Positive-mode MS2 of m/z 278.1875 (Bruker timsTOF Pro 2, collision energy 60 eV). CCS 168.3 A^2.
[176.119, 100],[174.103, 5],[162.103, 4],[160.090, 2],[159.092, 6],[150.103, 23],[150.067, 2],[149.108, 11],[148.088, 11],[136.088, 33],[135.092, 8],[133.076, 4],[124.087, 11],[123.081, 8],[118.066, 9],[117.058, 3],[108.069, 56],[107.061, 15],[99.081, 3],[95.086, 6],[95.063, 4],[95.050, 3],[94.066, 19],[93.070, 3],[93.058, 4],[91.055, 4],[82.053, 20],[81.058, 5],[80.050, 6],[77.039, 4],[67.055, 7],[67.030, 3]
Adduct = [M+H]+
Neutral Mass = 277.1790
Candidate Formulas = C12H24FN3O3 (+0.2 ppm), C15H23N3O2 (+4.3 ppm), C8H20FN9O (+9.9 ppm); 9 CHNOPSFCl formulas within 10 ppm
Formula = C15H23N3O2
Fragments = 176.119 C10H14N3+, 136.088 C7H10N3+, 108.069 C6H8N2+
Groups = ester; methoxy; pyrrolidine; pyrimidine
Smiles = COC(=O)C1CCN(c2cc(C)nc(C)n2)C1C(C)C
